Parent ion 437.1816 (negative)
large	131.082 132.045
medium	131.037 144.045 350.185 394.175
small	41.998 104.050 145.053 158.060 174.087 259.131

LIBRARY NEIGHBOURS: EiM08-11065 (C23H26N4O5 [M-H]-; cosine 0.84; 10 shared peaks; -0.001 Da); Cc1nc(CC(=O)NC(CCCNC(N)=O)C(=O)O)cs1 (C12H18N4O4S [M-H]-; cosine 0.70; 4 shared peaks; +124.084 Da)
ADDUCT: [M-H]-
NEUTRAL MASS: 438.1903
FORMULA: C23H26N4O5
FRAGMENTS: 394.175 C22H24N3O4-, 350.185 C21H24N3O2-, 144.045 C9H6NO-, 132.045 C8H6NO-, 131.082 C5H11N2O2-, 41.998 CNO-
NEUTRAL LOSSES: CHNO (isocyanic acid) to 394.175
GROUPS: carboxylic acid, amide, urea, benzene ring, indole
SMILES: NC(=O)NCCCC(NC(=O)Cn1ccc2ccc(OCc3ccccc3)cc21)C(=O)O
NAME: EiM08-12174
INSTRUMENT: Orbitrap ID-X, MSn scans merged into one pseudo-MS2
COLLISION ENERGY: merged NCE 20/30/40/60
